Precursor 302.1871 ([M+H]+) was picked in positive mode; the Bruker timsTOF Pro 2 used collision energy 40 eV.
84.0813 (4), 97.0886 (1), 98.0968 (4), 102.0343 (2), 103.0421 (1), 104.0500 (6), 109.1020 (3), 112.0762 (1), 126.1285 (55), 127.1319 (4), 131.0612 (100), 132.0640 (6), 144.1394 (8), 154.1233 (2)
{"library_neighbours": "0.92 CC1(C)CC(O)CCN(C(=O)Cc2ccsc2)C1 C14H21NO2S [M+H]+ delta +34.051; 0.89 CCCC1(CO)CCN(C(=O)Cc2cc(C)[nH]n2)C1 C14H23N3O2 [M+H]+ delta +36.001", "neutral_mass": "301.1790", "formula": "C17H23N3O2", "diagnostic_ions": "84.0813 = tetrahydropyridinium (piperidine type)", "smiles": "C(=O)(CNc1ccc(C#N)cc1)N1CCCCC1C(O)CC", "name": "4-({2-[2-(1-hydroxypropyl)piperidin-1-yl]-2-oxoethyl}amino)benzonitrile"}
